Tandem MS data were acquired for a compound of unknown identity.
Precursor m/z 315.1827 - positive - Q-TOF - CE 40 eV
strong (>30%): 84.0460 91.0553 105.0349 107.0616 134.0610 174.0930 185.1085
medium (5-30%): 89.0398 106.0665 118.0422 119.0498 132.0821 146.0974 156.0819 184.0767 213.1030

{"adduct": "[M+H]+", "formula": "C17H22N4O2", "smiles": "Cc1cc(C)n(Cc2ccc(C(=O)NCCCC(N)=O)cc2)n1", "name": "4-({4-[(3,5-dimethyl-1H-pyrazol-1-yl)methyl]phenyl}formamido)butanamide"}
